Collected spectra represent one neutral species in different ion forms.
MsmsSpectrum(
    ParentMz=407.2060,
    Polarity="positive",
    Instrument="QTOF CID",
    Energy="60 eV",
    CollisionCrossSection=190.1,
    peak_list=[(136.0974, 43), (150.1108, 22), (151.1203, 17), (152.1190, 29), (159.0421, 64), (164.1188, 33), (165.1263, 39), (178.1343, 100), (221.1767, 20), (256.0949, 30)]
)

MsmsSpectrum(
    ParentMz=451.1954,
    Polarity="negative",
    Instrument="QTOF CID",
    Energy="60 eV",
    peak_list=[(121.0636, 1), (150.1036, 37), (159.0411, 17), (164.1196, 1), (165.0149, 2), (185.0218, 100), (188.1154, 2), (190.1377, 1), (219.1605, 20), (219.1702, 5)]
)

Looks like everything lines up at 406.1987 from 407.2060 as [M+H]+; 406.1972 from 451.1954 as [M+HCOO]- neutral.
Q: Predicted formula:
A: C21H25F3N4O
Q: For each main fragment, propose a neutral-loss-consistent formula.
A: from the [M+H]+ precursor, 256.0949 C13H13F3NO+; 178.1343 C10H16N3+; 164.1188 C9H14N3+; 159.0421 C8H6F3+
Q: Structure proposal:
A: Cc1cc(N2CCN(C(=O)Cc3cccc(C(F)(F)F)c3)CC2)nc(C(C)C)n1
